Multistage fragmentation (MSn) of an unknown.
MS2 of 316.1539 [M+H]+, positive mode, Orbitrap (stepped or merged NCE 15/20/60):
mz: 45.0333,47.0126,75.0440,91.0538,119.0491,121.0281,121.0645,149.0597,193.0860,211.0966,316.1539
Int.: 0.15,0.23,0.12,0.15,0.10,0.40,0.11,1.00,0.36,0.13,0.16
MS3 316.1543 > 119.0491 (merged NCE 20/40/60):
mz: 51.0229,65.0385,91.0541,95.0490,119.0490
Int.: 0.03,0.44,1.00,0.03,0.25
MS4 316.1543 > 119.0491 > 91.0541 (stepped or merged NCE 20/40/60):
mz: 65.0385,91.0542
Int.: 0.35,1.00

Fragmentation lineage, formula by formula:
C18H22NO4+ -(C10H15NO3)-> C8H7O+ -(CO)-> C7H7+
formula: C18H21NO4
smiles: CCOCCOc1ccccc1C(=O)Nc1ccccc1OC
